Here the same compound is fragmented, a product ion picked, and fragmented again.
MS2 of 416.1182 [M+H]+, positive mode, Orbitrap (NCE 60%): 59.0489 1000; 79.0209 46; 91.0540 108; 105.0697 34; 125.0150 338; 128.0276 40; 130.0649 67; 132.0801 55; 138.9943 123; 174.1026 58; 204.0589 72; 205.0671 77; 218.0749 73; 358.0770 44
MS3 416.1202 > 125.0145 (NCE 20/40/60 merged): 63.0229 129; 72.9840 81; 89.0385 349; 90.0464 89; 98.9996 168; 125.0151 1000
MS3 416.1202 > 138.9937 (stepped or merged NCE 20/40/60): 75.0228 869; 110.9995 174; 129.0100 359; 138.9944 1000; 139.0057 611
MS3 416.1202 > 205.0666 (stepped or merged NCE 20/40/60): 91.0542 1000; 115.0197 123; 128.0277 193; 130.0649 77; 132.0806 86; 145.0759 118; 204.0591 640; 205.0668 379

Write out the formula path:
C21H23ClN3O2S+ -(C14H17N3O2S)-> C7H6Cl+
C21H23ClN3O2S+ -(C14H19N3OS)-> C7H4ClO+
C21H23ClN3O2S+ -(C11H12ClO2)-> C10H11N3S+
What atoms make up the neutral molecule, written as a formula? C21H22ClN3O2S. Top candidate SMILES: COCCn1c(CCc2ccccc2)nnc1SCC(=O)c1ccc(Cl)cc1.
